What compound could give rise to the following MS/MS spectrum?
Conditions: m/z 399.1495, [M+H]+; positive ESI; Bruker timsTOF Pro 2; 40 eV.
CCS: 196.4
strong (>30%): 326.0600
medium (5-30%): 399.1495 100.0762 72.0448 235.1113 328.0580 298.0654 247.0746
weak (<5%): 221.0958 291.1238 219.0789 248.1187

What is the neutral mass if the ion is [M+H]+? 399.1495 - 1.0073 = 398.1422 Da.
Mass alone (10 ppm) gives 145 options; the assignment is C20H22N4O3S, error +2.4 ppm, RDBE 12.
Key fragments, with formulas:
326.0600 C16H12N3O3S+, loss of diethylamine (C4H11N)
298.0654 C15H12N3O2S+, loss of C5H11NO
100.0762 C5H10NO+, loss of C15H13N3O2S
72.0448 C3H6NO+, loss of C17H17N3O2S
Substructure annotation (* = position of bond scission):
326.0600 *C(=O)c1ccc(Nc2ncnc3ccc(S(C)(=O)=O)cc23)cc1
298.0654 *c1ccc(Nc2ncnc3ccc(S(C)(=O)=O)cc23)cc1
100.0762 *C(=O)N(CC)CC
The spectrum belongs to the C20H22N4O3S compound CCN(CC)C(=O)c1ccc(Nc2ncnc3ccc(S(C)(=O)=O)cc23)cc1.
